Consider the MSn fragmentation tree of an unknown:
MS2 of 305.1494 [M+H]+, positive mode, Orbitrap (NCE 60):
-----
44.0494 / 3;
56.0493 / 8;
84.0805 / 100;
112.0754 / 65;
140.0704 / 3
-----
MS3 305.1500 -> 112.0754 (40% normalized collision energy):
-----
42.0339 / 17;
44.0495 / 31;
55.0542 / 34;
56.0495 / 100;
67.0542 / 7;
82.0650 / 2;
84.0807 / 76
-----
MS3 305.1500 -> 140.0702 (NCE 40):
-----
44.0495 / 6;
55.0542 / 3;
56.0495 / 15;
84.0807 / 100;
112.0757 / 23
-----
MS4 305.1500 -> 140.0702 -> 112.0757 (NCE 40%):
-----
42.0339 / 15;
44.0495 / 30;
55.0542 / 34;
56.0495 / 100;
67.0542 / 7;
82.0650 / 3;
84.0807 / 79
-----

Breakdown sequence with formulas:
C16H21N2O4+ -(C10H11NO3)-> C6H10NO+
C16H21N2O4+ -(C9H11NO2)-> C7H10NO2+ -(CO)-> C6H10NO+
- Neutral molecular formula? C16H20N2O4
- Putative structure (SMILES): O=C1CCCCN1CC(=O)N(C)Cc1ccc(C(=O)O)cc1
